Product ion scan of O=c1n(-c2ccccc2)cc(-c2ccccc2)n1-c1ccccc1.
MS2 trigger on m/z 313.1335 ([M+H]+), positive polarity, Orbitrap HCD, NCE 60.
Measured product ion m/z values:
# +++ (> 30 %)
105.033, 91.054
# ++ (5–30 %)
193.088, 132.044, 95.049, 194.096, 167.085, 165.070, 235.086 [C15H11N2O+], 77.038 [C6H5+], 313.134 [C21H17N2O+], 116.049
